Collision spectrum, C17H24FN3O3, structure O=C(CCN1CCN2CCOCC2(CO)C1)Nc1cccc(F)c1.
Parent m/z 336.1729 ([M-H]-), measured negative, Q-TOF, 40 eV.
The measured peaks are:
336.1713 2
195.1139 7
171.1139 4
165.1033 4
164.0518 55
139.0872 2
123.0924 2
110.0414 100
90.0352 4
84.0455 2
CCS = 178.5
